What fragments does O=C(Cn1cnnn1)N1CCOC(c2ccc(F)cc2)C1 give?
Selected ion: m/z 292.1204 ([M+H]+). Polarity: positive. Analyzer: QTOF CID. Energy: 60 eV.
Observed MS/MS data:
75.0247 ... 5 / 77.0399 ... 13 / 83.0303 ... 13 / 91.0555 ... 8 / 101.0398 ... 21 / 103.0551 ... 31 / 109.0458 ... 100 [C7H6F+] / 115.0556 ... 24 / 121.0459 ... 12 [C8H6F+] / 122.0534 ... 7 [C8H7F+] /
123.0610 ... 9 [C8H8F+] / 127.0551 ... 8 [C7H8FO+] / 133.0458 ... 26 [C9H6F+] / 135.0489 ... 20 [C8H6FN+] / 135.0613 ... 7 [C9H8F+] / 136.0563 ... 13 [C8H7FN+] / 137.0643 ... 11 [C8H8FN+] / 146.0538 ... 16 [C10H7F+] / 148.0565 ... 39 [C9H7FN+] / 150.0724 ... 6 [C9H9FN+]
CCS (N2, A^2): 174.6
